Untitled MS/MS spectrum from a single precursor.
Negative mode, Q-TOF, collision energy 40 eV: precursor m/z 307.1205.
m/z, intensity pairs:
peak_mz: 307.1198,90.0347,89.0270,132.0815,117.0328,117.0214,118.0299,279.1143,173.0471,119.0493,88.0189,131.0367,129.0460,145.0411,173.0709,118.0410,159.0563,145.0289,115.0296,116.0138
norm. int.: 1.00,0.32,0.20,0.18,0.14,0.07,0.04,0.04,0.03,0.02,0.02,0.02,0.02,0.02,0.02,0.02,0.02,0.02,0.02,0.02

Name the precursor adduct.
[M-H]-
Proposed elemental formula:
C17H16N4O2
What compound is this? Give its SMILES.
O=C(c1ccc2[nH]nnc2c1)N1CCOC(c2ccccc2)C1
